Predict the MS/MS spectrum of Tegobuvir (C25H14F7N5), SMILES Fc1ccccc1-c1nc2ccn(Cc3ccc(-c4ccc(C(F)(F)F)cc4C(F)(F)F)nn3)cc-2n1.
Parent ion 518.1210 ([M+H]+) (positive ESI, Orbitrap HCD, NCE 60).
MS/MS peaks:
227.048; 100
237.032; 84
257.038; 67
188.043; 54
208.049; 41
226.078; 27
252.093; 25
213.070; 18
277.045; 16
214.078; 13
518.121; 12
279.104; 11
